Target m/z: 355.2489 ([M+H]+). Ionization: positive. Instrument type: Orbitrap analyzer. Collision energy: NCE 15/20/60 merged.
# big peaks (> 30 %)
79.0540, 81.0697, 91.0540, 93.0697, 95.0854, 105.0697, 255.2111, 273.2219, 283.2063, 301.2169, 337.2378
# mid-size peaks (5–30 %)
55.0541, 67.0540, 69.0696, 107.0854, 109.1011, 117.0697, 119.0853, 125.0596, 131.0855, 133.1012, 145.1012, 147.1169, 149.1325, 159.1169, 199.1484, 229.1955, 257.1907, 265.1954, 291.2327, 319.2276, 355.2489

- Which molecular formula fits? C20H34O5
- Which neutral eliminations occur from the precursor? H2O (water) to 337.2378
- Putative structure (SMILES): CC1CCC2(CO)C(C(=O)O)=CCCC2C1(C)CCC(CO)CCO
